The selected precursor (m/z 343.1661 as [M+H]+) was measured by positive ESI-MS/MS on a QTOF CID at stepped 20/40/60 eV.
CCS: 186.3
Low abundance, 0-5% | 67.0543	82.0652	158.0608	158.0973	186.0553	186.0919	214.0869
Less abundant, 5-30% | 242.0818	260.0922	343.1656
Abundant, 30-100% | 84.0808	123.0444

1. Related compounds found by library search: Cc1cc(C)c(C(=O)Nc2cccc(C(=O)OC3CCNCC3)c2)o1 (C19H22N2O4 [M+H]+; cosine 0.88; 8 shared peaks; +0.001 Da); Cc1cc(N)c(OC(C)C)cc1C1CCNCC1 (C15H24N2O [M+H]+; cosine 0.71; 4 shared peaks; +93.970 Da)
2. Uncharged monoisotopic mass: 342.1580
3. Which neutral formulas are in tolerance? C19H22N2O4 (+2.5 ppm), C13H24F2N2O6 (-4.1 ppm), C20H23FN2S (+6.5 ppm), C9H24Cl2N10 (+7.5 ppm), C18H25F2O2P (+8.2 ppm); 56 CHNOPSFCl formulas within 10 ppm
4. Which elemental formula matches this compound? C19H22N2O4
5. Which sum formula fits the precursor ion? C19H23N2O4+
6. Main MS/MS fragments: 260.0922 C14H14NO4+; 242.0818 C14H12NO3+; 123.0444 C7H7O2+; 84.0808 C5H10N+
7. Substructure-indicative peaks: 84.0808 = tetrahydropyridinium (piperidine type)
8. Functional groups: ester; amide; secondary amine; benzene ring; piperidine; furan
9. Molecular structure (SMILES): CCc1ccc(C(=O)Nc2cccc(C(=O)OC3CCNCC3)c2)o1
